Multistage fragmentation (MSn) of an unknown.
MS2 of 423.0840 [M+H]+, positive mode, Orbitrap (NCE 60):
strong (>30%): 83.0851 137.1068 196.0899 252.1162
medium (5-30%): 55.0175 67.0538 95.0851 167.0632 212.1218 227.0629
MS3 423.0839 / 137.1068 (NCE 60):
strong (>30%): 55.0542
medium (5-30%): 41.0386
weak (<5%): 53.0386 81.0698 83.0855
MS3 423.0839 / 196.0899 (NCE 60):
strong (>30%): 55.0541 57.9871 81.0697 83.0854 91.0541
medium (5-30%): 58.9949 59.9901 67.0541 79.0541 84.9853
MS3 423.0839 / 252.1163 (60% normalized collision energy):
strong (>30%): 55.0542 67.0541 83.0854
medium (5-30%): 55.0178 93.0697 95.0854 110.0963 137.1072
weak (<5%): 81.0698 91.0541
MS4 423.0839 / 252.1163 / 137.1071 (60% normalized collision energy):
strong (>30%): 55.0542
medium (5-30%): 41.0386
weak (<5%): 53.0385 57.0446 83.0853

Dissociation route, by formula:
C18H24BrN4OS+, minus C9H10BrNO gives C9H14N3S+
C18H24BrN4OS+, minus C6H6BrN gives C12H18N3OS+
{"formula": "C18H23BrN4OS", "smiles": "CCn1c(SCC(=O)Nc2ccc(Br)cc2)nnc1C1CCCCC1"}
